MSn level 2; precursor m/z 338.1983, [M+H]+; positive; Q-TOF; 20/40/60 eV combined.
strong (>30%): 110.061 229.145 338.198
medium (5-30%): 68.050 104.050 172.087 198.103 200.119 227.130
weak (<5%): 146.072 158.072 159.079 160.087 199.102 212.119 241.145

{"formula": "C19H23N5O", "smiles": "Cc1noc(C)c1CN1CCCC(c2n[nH]c(-c3ccccc3)n2)C1", "name": "1-[(3,5-dimethyl-1,2-oxazol-4-yl)methyl]-3-(5-phenyl-1H-1,2,4-triazol-3-yl)piperidine"}
